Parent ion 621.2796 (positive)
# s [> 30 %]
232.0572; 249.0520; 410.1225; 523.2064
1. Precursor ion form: [M+H]+
2. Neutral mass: 620.2723
3. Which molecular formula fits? C33H35F3N6O3
4. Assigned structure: C1(O)CCC(n2c(Nc3n[nH]c4ccc(-c5ccccc5OC(F)(F)F)cc34)nc3cc(C(=O)NCCC(C)C)ccc32)CC1
5. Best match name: IRAK inhibitor 4
6. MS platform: Orbitrap ID-X
7. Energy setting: 60% (normalized)
